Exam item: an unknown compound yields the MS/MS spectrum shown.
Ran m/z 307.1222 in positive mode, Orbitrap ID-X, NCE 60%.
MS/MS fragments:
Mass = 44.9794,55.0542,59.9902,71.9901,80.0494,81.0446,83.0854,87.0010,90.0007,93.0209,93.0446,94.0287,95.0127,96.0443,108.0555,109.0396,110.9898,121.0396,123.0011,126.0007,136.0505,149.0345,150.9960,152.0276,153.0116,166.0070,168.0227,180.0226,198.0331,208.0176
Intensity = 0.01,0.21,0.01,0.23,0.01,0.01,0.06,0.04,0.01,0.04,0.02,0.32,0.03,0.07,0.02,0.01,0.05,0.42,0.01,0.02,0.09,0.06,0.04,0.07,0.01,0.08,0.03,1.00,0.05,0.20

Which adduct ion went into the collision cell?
[M+H]+
Which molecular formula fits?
C14H18N4O2S
Identify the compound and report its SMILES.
C1CCC(n2c(SCC(N)=O)nnc2-c2ccco2)CC1
